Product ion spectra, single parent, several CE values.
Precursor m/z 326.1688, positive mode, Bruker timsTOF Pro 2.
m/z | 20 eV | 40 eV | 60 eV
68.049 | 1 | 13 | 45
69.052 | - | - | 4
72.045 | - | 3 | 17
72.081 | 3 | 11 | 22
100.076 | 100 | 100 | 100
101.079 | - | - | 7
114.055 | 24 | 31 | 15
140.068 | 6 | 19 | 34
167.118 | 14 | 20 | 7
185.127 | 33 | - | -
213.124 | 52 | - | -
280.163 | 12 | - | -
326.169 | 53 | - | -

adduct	[M+H]+
formula	C13H22F3N3O3
smiles	N1C(C(=O)O)CCC1C(=O)N(CC)CCN(C)CC(F)(F)F
